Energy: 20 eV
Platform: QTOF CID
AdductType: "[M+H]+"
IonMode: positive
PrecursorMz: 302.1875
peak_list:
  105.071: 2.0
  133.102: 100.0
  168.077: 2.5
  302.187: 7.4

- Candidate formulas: C14H24FN3O3 (+0.2 ppm), C12H26F3N3S (+0.9 ppm), C17H23N3O2 (+4.0 ppm), C14H27N3O2S (-7.2 ppm); 17 CHNOPSFCl formulas within 10 ppm
- Molecular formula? C17H23N3O2
- Candidate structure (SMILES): CCCc1cccc(CN2CCN3C(=O)C(=O)NCC3C2)c1
